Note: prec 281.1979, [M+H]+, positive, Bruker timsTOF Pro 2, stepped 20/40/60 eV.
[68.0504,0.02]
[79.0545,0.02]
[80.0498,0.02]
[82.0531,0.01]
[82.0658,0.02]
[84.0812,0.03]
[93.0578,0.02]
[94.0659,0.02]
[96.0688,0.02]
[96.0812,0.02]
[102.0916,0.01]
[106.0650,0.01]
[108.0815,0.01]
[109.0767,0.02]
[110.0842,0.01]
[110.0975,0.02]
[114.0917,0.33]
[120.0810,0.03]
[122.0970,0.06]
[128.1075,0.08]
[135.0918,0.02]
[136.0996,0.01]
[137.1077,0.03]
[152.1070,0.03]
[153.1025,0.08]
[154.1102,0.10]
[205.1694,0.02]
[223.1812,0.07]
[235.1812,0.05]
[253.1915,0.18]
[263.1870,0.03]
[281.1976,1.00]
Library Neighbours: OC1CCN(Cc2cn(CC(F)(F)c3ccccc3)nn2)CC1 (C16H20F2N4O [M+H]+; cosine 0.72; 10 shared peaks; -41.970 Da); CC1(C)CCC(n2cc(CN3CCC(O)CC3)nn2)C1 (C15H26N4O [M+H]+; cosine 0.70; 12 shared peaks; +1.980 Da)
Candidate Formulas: C11H25FN4O3 (-1.6 ppm), C14H24N4O2 (+2.5 ppm), C12H29N2O3P (-3.4 ppm), C9H25ClN8 (+5.5 ppm), C11H28N4O2S (-9.5 ppm); 7 CHNOPSFCl formulas within 10 ppm
Formula: C14H24N4O2
Rdbe: 5
Smiles: CCC1(Cn2cc(CN3CCC(O)CC3)nn2)COC1
